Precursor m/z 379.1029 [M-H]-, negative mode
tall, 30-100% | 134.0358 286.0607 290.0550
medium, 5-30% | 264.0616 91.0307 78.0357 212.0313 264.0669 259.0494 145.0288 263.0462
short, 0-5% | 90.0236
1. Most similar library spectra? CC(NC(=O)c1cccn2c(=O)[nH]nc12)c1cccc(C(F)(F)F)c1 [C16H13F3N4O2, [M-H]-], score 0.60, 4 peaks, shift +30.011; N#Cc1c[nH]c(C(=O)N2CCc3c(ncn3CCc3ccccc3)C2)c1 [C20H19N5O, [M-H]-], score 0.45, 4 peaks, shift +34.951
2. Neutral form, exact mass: 380.1096
3. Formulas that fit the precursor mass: C17H15F3N4O3 (+1.5 ppm), C14H25ClN4O2S2 (-1.5 ppm), C22H18ClFN2O (+2.7 ppm); 152 CHNOPSFCl formulas within 10 ppm
4. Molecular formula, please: C17H15F3N4O3
5. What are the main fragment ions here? 134.0358 C6H4N3O-
6. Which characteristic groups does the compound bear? amide; methoxy; benzene ring; pyridine; trifluoromethyl
7. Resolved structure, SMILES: COCC(NC(=O)c1ccc2n[nH]c(=O)n2c1)c1cccc(C(F)(F)F)c1
8. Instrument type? Bruker timsTOF Pro 2
9. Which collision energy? 60 eV
10. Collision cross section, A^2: 188.8
